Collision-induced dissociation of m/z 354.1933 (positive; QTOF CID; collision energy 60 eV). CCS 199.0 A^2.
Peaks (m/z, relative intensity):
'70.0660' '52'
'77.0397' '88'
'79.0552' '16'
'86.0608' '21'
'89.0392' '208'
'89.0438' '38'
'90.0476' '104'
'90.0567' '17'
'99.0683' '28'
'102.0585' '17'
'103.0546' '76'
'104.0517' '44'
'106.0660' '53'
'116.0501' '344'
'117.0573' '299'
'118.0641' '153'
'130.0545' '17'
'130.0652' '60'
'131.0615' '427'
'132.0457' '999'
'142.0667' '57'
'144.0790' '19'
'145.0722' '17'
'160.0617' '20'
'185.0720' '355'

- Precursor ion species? [M+H]+
- Enter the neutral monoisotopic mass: 353.1852
- Looking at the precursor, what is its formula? C19H24N5O2+
- Note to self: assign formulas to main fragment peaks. 185.0720 C11H9N2O+; 131.0615 C8H7N2+; 90.0476 C7H6+; 89.0392 C7H5+; 77.0397 C6H5+; 70.0660 C4H8N+
- Calculated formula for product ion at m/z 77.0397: C6H5+
- If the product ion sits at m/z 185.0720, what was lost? C8H15N3O
- List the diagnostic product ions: 77.0397 = phenyl
- What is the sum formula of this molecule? C19H23N5O2
- Determine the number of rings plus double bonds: 11
- Substructures: secondary amine, benzene ring, morpholine, pyrazole
- Proposed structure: o1nc(-c2ccc(Cn3nc(C)cc3C)cc2)nc1C1CNCC(C)O1
